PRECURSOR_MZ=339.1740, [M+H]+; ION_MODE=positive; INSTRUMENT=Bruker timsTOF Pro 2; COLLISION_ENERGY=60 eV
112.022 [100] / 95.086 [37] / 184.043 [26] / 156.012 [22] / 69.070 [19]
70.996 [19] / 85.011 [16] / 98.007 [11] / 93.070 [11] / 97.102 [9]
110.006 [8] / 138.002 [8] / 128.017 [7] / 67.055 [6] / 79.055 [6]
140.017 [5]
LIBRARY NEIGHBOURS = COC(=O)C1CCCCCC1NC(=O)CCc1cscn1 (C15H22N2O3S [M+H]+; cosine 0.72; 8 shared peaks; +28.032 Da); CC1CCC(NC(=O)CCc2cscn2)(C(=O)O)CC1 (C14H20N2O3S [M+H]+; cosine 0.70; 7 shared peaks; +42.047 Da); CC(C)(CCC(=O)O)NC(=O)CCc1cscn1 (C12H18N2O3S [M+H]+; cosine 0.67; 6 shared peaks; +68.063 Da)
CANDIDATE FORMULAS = C17H26N2O3S (+0.9 ppm), C9H22F4N6O3 (-6.6 ppm), C13H28ClN4O2P (+8.5 ppm); 42 CHNOPSFCl formulas within 10 ppm
FORMULA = C17H26N2O3S
SMILES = CCOC(=O)Cc1csc(CNC(=O)CC2CCCCC2C)n1
